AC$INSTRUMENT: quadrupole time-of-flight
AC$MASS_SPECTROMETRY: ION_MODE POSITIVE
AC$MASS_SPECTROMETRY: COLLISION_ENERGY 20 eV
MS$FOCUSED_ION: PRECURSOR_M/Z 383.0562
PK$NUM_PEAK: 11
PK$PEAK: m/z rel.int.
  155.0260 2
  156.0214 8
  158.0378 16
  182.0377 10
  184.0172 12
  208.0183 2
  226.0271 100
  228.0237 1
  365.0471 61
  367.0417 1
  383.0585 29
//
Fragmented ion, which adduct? [M+H]+
Monoisotopic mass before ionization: 382.0487
Formula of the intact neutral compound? C17H16Cl2N2O4
Product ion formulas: 365.0471 C17H15Cl2N2O3+, 226.0271 C10H9ClNO3+, 182.0377 C9H9ClNO+, 158.0378 C7H9ClNO+, 156.0214 C7H7ClNO+
Which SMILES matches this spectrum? COc1ccc(NC(=O)CC(=O)Nc2ccc(OC)c(Cl)c2)cc1Cl
